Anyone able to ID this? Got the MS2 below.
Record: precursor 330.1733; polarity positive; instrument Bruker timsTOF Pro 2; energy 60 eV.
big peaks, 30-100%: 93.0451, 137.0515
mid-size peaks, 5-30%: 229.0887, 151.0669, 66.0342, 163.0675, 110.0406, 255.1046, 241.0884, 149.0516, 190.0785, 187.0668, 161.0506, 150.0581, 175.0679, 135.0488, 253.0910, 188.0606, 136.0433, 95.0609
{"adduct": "[M+H]+", "formula": "C17H20FN5O", "smiles": "n1cc(C(=O)Nc2cc(F)ccc2N2CCN(C)CC2)ncc1C"}
